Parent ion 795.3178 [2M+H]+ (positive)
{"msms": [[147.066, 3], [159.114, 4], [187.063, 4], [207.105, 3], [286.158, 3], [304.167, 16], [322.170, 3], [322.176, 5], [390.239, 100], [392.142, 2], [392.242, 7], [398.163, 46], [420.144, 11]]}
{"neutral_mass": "397.1550", "formula": "C20H20FN5O3", "smiles": "Cc1c(NC(=O)C2CC(=O)N(Cc3ccco3)C2)nnn1Cc1ccccc1F", "instrument": "Bruker timsTOF Pro 2", "collision_energy": "20/40/60 eV combined", "ccs": "260.1"}
